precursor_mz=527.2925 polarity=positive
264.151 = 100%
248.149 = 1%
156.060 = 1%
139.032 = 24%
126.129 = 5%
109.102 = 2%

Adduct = [2M+H]+
Neutral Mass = 263.1434
Formula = C14H18FN3O
Smiles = O=C(Nc1ccc(F)nc1)N1CC2(CCCCC2)C1
Instrument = Bruker timsTOF Pro 2
Collision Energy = 20/40/60 eV combined
Ccs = 236.2
